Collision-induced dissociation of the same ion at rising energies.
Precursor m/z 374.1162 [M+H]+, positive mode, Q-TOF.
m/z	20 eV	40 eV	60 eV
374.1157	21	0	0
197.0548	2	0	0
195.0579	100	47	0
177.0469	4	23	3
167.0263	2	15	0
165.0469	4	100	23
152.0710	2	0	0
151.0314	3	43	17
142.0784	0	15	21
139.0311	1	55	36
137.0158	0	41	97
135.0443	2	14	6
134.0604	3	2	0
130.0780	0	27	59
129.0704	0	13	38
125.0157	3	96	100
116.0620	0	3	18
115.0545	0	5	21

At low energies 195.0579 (C11H12ClO+) dominates the spectrum; 125.0157 (C7H6Cl+) does so at high energies.
- Main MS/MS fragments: 195.0579 C11H12ClO+; 177.0469 C11H10Cl+; 167.0263 C9H8ClO+; 165.0469 C10H10Cl+; 151.0314 C9H8Cl+; 142.0784 C11H10+; 139.0311 C8H8Cl+; 137.0158 C8H6Cl+
- What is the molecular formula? C20H20ClNO4
- Structure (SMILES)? O=C(O)c1ccc(CNC(=O)C2(c3ccc(Cl)cc3)CCOCC2)cc1
